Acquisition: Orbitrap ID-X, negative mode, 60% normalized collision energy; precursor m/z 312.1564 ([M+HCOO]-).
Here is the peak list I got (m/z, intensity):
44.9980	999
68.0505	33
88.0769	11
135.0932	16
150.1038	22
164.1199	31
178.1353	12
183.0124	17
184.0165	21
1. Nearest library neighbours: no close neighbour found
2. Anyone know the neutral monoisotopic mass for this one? 267.1583
3. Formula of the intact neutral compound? C13H21N3O3
4. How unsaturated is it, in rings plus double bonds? 5
5. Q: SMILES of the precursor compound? CCN(CCO)c1cc(C(C)(C)C)nc(C(=O)O)n1
